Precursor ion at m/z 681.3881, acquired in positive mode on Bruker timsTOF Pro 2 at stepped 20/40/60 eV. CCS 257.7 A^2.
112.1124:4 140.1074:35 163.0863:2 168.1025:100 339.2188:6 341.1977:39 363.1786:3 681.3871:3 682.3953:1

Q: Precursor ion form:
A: [2M+H]+
Q: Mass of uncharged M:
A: 340.1899
Q: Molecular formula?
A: C19H24N4O2
Q: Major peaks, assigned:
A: 341.1977 C19H25N4O2+; 168.1025 C9H14NO2+; 140.1074 C8H14NO+; 112.1124 C7H14N+
Q: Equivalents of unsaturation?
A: 10
Q: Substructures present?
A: amide; lactam; benzene ring; pyrazole
Q: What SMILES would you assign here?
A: Cc1n[nH]c(-c2ccccc2)c1NC(=O)CN1CCCCCCC1=O
Q: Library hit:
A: N-(3-methyl-5-phenyl-1H-pyrazol-4-yl)-2-(2-oxoazocan-1-yl)acetamide
